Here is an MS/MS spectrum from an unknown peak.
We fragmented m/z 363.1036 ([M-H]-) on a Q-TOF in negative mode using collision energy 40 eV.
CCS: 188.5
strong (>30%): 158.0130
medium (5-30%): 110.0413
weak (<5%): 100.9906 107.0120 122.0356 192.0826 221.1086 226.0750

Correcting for [M-H]-, the parent compound comes out at 363.1036 + 1.0073 = 364.1109 Da.
Taking C17H18ClFN4O2 from the 124 candidates at 10 ppm (+1.8 ppm error, RDBE 10).
Interpretation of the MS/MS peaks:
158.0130 C5H5ClN3O-, loss of C12H12FNO
110.0413 C6H5FN-, loss of C11H12ClN3O2
Spectrum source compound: Cn1ncc(N2CCC(C(=O)Nc3cccc(F)c3)CC2)c(Cl)c1=O, C17H18ClFN4O2.
